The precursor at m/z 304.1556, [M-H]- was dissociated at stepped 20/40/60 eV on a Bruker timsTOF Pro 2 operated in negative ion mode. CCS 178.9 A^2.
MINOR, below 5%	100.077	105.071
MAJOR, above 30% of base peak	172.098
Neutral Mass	305.1627
Formula	C17H23NO4
Precursor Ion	C17H22NO4-
Fragments	172.098 C8H14NO3-
Smiles	O=C(Cc1ccccc1C)N(CCC(=O)O)C1CCOCC1
